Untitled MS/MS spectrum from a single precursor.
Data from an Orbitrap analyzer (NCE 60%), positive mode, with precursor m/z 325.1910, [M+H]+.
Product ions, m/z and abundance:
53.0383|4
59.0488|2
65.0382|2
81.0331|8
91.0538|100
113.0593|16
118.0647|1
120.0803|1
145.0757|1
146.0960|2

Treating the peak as [M+H]+ leaves a neutral of 325.1910 - 1.0073 = 324.1837 Da.
13 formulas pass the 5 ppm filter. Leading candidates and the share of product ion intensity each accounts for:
C20H24N2O2 -0.2 ppm, 100%
C13H24N8S -2.3 ppm, 81%
C15H25ClN6 +2.5 ppm, 81%
C17H25FN2O3 -3.7 ppm, 100%
C13H21FN8O +4.6 ppm, 88%
Tied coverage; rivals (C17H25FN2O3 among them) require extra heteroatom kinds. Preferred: C20H24N2O2, -0.2 ppm, RDBE 10.
My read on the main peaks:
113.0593 C6H9O2+, loss of C14H16N2
91.0538 C7H7+, loss of C13H18N2O2; benzyl/tropylium
81.0331 C5H5O+, loss of C15H20N2O
53.0383 C4H5+, loss of C16H20N2O2
Match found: C20H24N2O2 / COC(=O)C1(Nc2ccccc2)CCN(Cc2ccccc2)CC1
